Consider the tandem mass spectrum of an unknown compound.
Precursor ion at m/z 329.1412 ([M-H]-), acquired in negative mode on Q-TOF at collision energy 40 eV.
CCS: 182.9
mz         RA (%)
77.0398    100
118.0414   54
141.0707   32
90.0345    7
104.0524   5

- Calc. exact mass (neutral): 330.1481
- Determine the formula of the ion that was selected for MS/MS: C20H17N4O-
- Note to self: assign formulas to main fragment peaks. 141.0707 C11H9-, 118.0414 C6H4N3-
- Formula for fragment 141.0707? C11H9-
- How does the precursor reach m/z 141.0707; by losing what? C9H8N4O
- Predicted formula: C20H18N4O
- Determine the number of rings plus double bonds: 14
- Functional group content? amide; benzene ring
- Predicted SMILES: O=C(Cn1nnc2ccccc21)NCCc1cccc2ccccc12
